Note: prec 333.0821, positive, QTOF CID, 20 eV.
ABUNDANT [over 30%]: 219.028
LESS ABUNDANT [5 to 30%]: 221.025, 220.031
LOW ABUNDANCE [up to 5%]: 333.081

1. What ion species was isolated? [M+H]+
2. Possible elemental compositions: C15H13FN4O2S (+1.5 ppm), C10H22ClN2O4PS (+6.6 ppm), C14H18Cl2F4 (+8.0 ppm); 88 CHNOPSFCl formulas within 10 ppm
3. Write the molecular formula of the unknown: C15H13FN4O2S
4. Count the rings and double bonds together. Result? 11
5. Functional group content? amide; benzene ring; thiophene; aryl fluoride
6. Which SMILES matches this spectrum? Cc1sc(C(=O)NCc2n[nH]c(=O)[nH]2)cc1-c1ccc(F)cc1
